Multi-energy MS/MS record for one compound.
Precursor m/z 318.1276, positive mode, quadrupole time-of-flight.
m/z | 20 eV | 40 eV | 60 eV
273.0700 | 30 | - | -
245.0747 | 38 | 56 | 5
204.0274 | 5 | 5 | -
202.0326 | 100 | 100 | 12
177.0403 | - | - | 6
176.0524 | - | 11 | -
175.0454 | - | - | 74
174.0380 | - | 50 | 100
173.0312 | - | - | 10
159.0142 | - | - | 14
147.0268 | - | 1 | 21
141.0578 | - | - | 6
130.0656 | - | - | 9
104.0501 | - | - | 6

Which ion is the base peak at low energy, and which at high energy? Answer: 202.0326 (C11H8NOS+) and 174.0380 (C10H8NS+), respectively.
Q: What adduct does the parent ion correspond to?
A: [M+H]+
Q: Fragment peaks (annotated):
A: 273.0700 C14H13N2O2S+; 245.0747 C13H13N2OS+; 202.0326 C11H8NOS+; 175.0454 C10H9NS+; 174.0380 C10H8NS+; 159.0142 C9H5NS+
Q: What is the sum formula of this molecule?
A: C16H19N3O2S
Q: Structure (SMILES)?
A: CCNC(=O)C(C)NC(=O)c1ccc(-c2nc(C)cs2)cc1
